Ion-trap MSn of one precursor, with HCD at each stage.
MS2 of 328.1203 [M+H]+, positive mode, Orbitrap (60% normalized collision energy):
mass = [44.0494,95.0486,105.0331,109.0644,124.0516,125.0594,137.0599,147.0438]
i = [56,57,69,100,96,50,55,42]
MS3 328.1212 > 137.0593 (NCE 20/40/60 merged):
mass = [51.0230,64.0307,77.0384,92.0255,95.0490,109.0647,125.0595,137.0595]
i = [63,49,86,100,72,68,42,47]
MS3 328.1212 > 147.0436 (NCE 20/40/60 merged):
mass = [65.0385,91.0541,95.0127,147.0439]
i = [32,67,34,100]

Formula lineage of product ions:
C15H22NO5S+ -(C7H13NO3S)-> C8H9O2+
C15H22NO5S+ -(C6H15NO3S)-> C9H7O2+
1. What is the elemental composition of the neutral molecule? C15H21NO5S
2. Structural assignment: COc1ccc(OCC(=O)N(C)C2(C)CCS(=O)(=O)C2)cc1
